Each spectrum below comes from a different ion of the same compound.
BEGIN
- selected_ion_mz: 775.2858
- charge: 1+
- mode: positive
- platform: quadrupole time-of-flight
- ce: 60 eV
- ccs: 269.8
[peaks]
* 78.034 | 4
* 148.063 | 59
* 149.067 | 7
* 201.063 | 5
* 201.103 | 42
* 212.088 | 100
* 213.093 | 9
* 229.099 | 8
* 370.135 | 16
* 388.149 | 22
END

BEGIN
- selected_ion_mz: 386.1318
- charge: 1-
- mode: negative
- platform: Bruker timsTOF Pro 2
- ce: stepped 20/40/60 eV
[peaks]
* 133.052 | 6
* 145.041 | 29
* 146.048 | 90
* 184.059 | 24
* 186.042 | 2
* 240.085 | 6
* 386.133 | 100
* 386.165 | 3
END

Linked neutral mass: 387.1393 from 775.2858 as [2M+H]+, 387.1391 from 386.1318 as [M-H]-
Formula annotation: C20H19F2N3O3
Major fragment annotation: from the [2M+H]+ precursor, 212.088 C11H12F2NO+; 78.034 C5H4N+
Connectivity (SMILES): O=C1Cc2cc(NC3CCCN(c4ccc(OC(F)F)cc4)C3=O)ccc2N1
